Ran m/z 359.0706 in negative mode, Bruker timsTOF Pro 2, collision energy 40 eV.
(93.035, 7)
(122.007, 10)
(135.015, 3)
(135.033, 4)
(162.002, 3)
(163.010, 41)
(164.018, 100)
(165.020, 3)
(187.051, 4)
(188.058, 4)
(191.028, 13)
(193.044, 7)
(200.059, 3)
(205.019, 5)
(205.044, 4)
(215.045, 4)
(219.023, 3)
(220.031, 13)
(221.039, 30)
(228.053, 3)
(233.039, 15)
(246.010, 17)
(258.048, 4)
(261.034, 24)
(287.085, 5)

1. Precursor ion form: [M-H]-
2. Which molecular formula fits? C17H16N2O5S
3. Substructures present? carboxylic acid, amide, lactam, thioether, benzene ring, furan
4. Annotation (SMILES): Cc1oc(CN(C)C(=O)c2ccc3c(c2)NC(=O)CS3)cc1C(=O)O
